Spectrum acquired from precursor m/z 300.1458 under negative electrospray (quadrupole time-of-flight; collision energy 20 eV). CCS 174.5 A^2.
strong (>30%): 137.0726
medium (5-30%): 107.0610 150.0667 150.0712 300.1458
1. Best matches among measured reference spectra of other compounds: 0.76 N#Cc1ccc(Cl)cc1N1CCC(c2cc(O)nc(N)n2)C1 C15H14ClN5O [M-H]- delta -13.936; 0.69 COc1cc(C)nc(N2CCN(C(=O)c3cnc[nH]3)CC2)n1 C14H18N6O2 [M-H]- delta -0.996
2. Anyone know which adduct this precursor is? [M-H]-
3. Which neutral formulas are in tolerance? C10H20ClN9 (+0.2 ppm), C12H23ClF3N3 (-0.6 ppm), C15H19N5O2 (-2.7 ppm), C9H24ClN5O4 (+4.6 ppm), C14H24ClN3O2 (-8.7 ppm); 21 CHNOPSFCl formulas within 10 ppm
4. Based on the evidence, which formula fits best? C15H19N5O2
5. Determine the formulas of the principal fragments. 150.0667 C7H8N3O-; 137.0726 C7H9N2O-; 107.0610 C6H7N2-
6. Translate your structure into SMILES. Cc1ncc(C(=O)NCC2CCOC2c2cn[nH]c2)c(C)n1
